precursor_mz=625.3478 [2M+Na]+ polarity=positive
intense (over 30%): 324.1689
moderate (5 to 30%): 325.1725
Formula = C17H23N3O2
Instrument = Bruker timsTOF Pro 2
Collision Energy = 60 eV
Ccs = 245.8
